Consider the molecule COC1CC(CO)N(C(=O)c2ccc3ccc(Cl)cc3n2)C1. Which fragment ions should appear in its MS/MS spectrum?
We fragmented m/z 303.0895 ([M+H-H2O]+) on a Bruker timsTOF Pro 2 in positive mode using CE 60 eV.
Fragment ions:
162.0109	1.00
127.0424	0.26
126.0330	0.21
141.0489	0.12
99.0250	0.07
154.0401	0.07
135.0010	0.05
CCS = 165.7
